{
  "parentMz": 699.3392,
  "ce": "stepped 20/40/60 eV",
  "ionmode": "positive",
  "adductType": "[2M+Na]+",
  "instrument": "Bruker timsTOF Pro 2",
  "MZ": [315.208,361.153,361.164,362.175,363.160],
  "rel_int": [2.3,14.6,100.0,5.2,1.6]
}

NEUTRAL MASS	338.1743
FORMULA	C19H22N4O2
FRAGMENTS	361.164 C19H22N4NaO2+
